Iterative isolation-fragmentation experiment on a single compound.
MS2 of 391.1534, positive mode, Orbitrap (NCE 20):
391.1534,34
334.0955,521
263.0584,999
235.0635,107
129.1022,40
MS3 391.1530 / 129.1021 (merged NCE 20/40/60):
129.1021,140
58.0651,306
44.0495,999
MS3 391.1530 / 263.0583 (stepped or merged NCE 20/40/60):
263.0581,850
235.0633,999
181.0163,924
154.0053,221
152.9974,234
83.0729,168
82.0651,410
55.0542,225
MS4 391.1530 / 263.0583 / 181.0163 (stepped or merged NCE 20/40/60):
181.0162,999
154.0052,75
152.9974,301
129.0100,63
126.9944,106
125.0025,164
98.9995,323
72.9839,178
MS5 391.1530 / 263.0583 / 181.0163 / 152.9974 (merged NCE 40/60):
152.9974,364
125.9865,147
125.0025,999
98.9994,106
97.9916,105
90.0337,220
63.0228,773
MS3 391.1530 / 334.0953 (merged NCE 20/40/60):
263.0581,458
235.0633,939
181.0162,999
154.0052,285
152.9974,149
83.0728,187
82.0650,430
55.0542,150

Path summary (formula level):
C19H24ClN4O3+, minus C13H11ClN2O2 gives C6H13N2O+
C19H24ClN4O3+, minus C6H12N2O gives C13H12ClN2O2+, minus C5H6O gives C8H6ClN2O+, minus CH2N gives C7H4ClNO+
C19H24ClN4O3+, minus C3H7N gives C16H17ClN3O3+
What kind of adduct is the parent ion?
[M+H]+
Give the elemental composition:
C19H23ClN4O3
Putative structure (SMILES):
CN(CC(=O)NC1CC1)C(=O)C1CCN(c2noc3ccc(Cl)cc23)CC1
